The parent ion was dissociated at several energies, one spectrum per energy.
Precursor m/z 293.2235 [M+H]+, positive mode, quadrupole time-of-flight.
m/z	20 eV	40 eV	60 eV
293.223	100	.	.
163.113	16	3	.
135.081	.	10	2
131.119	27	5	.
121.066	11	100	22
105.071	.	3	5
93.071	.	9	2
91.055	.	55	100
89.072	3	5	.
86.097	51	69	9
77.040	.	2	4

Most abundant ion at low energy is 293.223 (C17H29N2O2+); at high energy it is 91.055 (C7H7+).
Which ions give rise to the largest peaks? 163.113 C11H15O+, 131.119 C6H15N2O+, 121.066 C8H9O+, 91.055 C7H7+, 86.097 C5H12N+. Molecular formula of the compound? C17H28N2O2. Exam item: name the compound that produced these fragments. N-[1-(2-methoxyphenyl)-2-methylpropan-2-yl]-2-[methyl(propan-2-yl)amino]acetamide. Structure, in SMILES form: COc1ccccc1CC(C)(C)NC(=O)CN(C)C(C)C.
